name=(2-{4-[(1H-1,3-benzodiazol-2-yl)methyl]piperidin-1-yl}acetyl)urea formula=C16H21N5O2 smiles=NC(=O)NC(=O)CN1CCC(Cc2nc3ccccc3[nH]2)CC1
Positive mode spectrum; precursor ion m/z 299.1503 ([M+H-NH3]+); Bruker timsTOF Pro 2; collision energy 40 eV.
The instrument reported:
81.0574[3] C5H7N+
94.0654[5] C6H8N+
96.0810[100] C6H10N+
110.0970[8] C7H12N+
131.0612[4] C8H7N2+
132.0688[11] C8H8N2+
145.0767[4] C9H9N2+
171.0924[4] C11H11N2+
183.0917[2] C12H11N2+
185.1071[10] C12H13N2+
199.1237[22] C13H15N2+
228.1503[2] C14H18N3+
CCS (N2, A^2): 166.5
